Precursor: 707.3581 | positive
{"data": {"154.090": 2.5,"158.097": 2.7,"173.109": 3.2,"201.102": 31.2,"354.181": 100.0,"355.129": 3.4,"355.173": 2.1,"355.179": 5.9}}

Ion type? [2M+H]+. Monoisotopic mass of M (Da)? 353.1739. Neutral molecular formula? C20H23N3O3. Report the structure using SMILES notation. c1cc(C(C)C)c(C(=O)NC2CC(=O)N(C3CC3)C2c2cccnc2)o1. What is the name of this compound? N-[(2S,3R)-1-cyclopropyl-5-oxo-2-(pyridin-3-yl)pyrrolidin-3-yl]-3-(propan-2-yl)furan-2-carboxamide. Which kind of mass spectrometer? Bruker timsTOF Pro 2. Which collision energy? 20/40/60 eV combined. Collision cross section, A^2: 267.1.
